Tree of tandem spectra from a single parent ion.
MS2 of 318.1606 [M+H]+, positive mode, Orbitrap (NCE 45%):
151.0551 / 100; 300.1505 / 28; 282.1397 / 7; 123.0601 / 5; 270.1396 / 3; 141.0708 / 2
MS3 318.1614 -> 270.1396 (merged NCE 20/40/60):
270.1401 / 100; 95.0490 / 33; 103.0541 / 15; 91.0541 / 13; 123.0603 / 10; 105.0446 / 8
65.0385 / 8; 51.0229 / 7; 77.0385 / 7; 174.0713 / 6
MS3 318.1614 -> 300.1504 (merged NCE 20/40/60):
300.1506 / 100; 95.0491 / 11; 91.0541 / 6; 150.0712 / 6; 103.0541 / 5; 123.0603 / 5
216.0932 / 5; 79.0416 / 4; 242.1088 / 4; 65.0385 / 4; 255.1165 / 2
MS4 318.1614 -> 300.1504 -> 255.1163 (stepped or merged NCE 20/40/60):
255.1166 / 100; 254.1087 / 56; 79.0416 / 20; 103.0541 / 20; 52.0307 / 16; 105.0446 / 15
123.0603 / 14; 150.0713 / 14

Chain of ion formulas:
C17H21FN3O2+ -(CH4O2)-> C16H17FN3+
C17H21FN3O2+ -(H2O)-> C17H19FN3O+ -(C2H5O)-> C15H14FN3+
1. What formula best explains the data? C17H20FN3O2
2. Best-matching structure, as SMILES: Cc1cc(C(=O)Nc2cc(C3CCOCC3)[nH]n2)cc(C)c1F
